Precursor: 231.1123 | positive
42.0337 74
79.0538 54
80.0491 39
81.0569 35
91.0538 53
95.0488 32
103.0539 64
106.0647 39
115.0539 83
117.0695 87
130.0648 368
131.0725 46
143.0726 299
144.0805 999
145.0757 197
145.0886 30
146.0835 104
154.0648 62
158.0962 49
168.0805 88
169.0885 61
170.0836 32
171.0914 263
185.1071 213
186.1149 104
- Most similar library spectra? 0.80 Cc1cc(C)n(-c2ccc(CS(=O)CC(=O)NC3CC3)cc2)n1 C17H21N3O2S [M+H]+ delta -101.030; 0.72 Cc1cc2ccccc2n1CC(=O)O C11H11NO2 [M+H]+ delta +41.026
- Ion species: [M+H]+
- Neutral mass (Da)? 230.1055
- Composition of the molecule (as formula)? C13H14N2O2
- Peaks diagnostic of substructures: 91.0538 = benzyl/tropylium
- Enter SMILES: Cc1cc(C)n(-c2ccc(CC(=O)O)cc2)n1
- Which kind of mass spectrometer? Orbitrap ID-X
- Collision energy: NCE 60%
